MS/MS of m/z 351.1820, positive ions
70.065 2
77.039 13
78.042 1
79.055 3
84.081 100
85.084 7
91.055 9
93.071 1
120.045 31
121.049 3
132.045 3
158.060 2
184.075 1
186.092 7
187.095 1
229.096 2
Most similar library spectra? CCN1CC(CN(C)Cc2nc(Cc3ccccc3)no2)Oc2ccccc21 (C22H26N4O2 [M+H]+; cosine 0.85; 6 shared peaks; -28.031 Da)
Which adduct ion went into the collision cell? [M+H]+
How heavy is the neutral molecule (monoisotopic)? 350.1743
Chemical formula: C20H22N4O2
Elemental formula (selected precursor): C20H23N4O2+
Interpreted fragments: 186.092 C12H12NO+; 120.045 C7H6NO+; 91.055 C7H7+; 84.081 C5H10N+; 77.039 C6H5+
Groups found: amide; benzene ring; piperidine; alkyne
Translate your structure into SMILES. C#CCCC1(CCC(=O)N2CCCCC2c2nc3ccccc3o2)N=N1
Which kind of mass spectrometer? Bruker timsTOF Pro 2
Energy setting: 40 eV
CCS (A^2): 178.7
